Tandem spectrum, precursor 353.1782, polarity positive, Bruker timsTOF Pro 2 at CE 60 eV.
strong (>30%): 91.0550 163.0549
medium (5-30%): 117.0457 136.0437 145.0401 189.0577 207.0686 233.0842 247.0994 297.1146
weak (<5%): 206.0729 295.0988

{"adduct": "[M+H]+", "formula": "C20H21FN4O", "precursor_ion": "C20H22FN4O+", "groups": "amide; benzene ring; aryl fluoride", "smiles": "CCC(C)N(Cc1ccccc1)C(=O)c1ccc(-n2cncn2)c(F)c1"}
